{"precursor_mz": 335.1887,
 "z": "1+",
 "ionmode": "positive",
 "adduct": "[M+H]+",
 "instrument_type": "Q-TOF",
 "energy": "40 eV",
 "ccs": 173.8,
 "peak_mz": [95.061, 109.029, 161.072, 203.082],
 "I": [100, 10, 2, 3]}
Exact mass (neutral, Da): 334.1805. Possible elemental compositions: C10H23FN10S (+0.7 ppm), C16H28ClFN2O2 (-2.7 ppm), C17H23FN4O2 (+2.8 ppm), C12H26N6O3S (+8.1 ppm); 30 CHNOPSFCl formulas within 10 ppm. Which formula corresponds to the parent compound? C17H23FN4O2. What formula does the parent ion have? C17H24FN4O2+. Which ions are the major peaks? 109.029 C6H5O2+, 95.061 C5H7N2+. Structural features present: amide, tertiary amine, pyrrolidine, furan, pyrazole. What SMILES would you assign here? Cc1occc1C(=O)N(C)CC1CC(F)CN1Cc1ccnn1C.
